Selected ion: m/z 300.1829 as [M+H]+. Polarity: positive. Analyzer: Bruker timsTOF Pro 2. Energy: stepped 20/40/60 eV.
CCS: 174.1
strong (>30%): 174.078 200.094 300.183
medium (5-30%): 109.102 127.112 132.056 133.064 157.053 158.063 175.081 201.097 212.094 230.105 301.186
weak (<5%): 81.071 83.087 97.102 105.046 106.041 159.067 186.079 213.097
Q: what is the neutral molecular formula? C16H21N5O. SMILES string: c1(-c2cnccn2)ccnc(NC2CCOC(C(C)C)C2)n1.
